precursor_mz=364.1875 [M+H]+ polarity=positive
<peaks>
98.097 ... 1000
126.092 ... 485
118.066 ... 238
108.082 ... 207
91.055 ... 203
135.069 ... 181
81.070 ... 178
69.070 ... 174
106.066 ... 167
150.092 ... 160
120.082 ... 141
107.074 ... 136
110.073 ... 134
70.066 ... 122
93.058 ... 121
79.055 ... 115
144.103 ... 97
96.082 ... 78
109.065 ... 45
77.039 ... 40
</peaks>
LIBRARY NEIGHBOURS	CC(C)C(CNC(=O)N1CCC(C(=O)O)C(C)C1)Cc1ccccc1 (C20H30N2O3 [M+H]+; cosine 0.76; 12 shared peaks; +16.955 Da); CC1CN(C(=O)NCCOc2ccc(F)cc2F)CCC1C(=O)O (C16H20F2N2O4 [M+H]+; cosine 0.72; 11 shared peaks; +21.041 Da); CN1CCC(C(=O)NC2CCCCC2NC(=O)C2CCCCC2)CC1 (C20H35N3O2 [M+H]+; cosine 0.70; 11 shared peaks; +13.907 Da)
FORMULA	C18H25N3O5
GROUPS	carboxylic acid; amide; methoxy; urea; benzene ring; piperidine
NAME	1-({[3-(2-methoxyacetamido)phenyl]methyl}carbamoyl)-3-methylpiperidine-4-carboxylic acid
SMILES	COCC(=O)Nc1cccc(CNC(=O)N2CCC(C(=O)O)C(C)C2)c1
INSTRUMENT	Bruker timsTOF Pro 2
COLLISION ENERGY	60 eV
CCS	183.1
